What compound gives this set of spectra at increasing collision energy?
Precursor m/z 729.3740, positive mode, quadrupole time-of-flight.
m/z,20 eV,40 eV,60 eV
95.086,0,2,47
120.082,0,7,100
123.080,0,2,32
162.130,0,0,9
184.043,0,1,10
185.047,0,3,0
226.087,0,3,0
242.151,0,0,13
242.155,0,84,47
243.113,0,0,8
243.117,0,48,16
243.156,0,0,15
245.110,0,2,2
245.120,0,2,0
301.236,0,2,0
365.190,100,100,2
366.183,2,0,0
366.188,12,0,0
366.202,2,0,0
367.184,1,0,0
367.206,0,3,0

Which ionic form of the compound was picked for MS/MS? [2M+H]+
Can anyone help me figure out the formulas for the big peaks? 242.155 C16H20NO+, 184.043 C8H10NO2S+, 123.080 C8H11O+, 120.082 C8H10N+, 95.086 C7H11+
What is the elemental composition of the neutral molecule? C19H28N2O3S
Resolved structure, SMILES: CC(C)NS(=O)(=O)Cc1ccccc1CNC(=O)C1CC2CCC1C2
